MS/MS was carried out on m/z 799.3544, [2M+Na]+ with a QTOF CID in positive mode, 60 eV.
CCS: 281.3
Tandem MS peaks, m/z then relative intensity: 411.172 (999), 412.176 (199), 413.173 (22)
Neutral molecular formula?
C21H28N2O3S
